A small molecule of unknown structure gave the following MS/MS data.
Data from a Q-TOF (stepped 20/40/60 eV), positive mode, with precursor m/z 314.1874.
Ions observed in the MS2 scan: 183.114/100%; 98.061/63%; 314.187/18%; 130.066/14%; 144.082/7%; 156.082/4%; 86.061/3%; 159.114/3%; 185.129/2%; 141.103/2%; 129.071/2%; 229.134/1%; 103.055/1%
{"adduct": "[M+H]+", "precursor_ion": "C18H24N3O2+", "fragments": "183.114 C9H15N2O2+; 130.066 C9H8N+; 98.061 C5H8NO+", "diagnostic_ions": "130.066 = indolylmethyl (quinolinium)", "formula": "C18H23N3O2", "smiles": "O=C(CN1CCOCC1Cc1c[nH]c2ccccc12)N1CCC1"}
